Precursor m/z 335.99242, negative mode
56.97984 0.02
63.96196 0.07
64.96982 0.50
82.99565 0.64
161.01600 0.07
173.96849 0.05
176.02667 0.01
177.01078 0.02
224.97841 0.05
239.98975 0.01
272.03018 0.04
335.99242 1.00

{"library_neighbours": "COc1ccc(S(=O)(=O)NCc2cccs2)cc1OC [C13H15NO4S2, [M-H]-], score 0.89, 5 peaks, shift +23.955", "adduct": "[M-H]-", "candidate_formulas": "C7H14Cl2N3O6P (-0.1 ppm), C15H12ClNO2S2 (-0.3 ppm), C15H4ClN5O3 (-1.7 ppm), C16H4F5NS (+3.7 ppm); 53 CHNOPSFCl formulas within 5 ppm", "formula": "C15H12ClNO2S2", "fragments": "173.96849 C5H4NO2S2-; 161.01600 C10H6Cl-; 82.99565 C4H3S-; 64.96982 HO2S-; 63.96196 O2S-", "smiles": "O=S(=O)(NCc1cccs1)c1ccc(Cl)c2ccccc12", "instrument": "Orbitrap ID-X", "collision_energy": "merged NCE 20/45/60"}
